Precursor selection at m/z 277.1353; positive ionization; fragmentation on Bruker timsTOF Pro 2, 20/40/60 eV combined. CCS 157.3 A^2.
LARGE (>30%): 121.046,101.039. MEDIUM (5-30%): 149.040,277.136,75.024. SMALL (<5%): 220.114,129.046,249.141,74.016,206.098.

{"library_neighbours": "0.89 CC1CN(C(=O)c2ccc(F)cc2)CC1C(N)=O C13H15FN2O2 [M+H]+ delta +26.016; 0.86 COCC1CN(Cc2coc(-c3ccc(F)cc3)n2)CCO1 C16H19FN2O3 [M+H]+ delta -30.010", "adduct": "[M+H-CH3OH]+", "neutral_mass": "308.1536", "formula": "C16H21FN2O3", "precursor_ion": "C15H18FN2O2+", "rdbe": "7", "smiles": "N1(C)CCCN(C(=O)C(C)(OC)c2ccccc2F)CC1=O"}
